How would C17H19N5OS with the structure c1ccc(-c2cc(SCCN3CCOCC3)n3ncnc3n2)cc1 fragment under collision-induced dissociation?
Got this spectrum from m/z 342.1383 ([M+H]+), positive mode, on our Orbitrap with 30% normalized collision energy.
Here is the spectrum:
mz <- c(114.0914, 255.0700, 342.1382)
intensity <- c(100, 45, 4)
